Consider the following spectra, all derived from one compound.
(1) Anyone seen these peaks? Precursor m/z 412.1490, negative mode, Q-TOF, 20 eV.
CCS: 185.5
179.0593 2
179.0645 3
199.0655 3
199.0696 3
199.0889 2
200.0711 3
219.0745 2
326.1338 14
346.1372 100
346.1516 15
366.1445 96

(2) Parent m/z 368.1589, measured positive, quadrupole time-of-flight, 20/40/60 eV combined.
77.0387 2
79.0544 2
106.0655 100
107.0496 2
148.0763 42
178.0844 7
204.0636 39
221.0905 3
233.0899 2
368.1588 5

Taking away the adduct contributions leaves 367.1508 from 412.1490 as [M+HCOO]-, 367.1516 from 368.1589 as [M+H]+.
Which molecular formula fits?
C18H20F3N3O2
Assign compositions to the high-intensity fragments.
from the [M+HCOO]- precursor, 366.1445 C18H19F3N3O2-, 346.1372 C18H18F2N3O2-
Putative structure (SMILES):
CC(=O)Nc1ccc(CNC(=O)c2cc(C)n(CC(F)(F)F)c2C)cc1
